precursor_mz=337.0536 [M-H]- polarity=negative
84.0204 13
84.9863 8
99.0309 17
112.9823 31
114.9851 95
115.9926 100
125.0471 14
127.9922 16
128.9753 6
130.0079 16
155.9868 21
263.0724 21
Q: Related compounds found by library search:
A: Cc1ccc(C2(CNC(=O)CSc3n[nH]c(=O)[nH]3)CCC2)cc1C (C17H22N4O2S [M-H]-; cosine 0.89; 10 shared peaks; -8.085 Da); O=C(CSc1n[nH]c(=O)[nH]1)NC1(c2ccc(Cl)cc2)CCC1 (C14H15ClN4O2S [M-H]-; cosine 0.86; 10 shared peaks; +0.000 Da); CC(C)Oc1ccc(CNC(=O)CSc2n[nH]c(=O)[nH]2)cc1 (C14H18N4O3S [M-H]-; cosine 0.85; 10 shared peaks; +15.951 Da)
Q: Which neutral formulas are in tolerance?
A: C14H15ClN4O2S (+1.3 ppm), C13H15N4O3PS (+1.9 ppm), C10H11N8O4P (-9.5 ppm); 117 CHNOPSFCl formulas within 10 ppm
Q: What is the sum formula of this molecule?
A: C14H15ClN4O2S
Q: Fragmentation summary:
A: 155.9868 C4H2N3O2S-; 130.0079 C3H4N3OS-; 127.9922 C3H2N3OS-; 115.9926 C2H2N3OS-; 112.9823 C3HN2OS-; 84.0204 C2H2N3O-
Q: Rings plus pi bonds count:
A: 9
Q: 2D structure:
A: O=C(CSc1n[nH]c(=O)[nH]1)NC1CC(c2cccc(Cl)c2)C1
Q: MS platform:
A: Bruker timsTOF Pro 2
Q: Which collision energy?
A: 40 eV
Q: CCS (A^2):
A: 178.0
